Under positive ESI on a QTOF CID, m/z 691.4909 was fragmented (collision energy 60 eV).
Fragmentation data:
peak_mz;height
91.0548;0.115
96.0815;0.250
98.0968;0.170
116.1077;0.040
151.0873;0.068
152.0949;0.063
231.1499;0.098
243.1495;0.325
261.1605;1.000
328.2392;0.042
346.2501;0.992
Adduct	[2M+H]+
Formula	C20H31N3O2
Precursor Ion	C40H63N6O4+
Fragments	346.2501 C20H32N3O2+; 261.1605 C15H21N2O2+; 243.1495 C15H19N2O+; 231.1499 C14H19N2O+; 151.0873 C8H11N2O+; 98.0968 C6H12N+; 96.0815 C6H10N+; 91.0548 C7H7+
Smiles	CC1(O)CCCN(C(=O)NCc2ccc(CN3CCCCC3)cc2)C1
